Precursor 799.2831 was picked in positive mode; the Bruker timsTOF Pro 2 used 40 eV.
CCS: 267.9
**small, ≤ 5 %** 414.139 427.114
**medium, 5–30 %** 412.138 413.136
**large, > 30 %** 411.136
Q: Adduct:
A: [2M+Na]+
Q: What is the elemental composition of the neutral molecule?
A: C20H24N2O4S
Q: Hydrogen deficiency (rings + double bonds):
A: 10
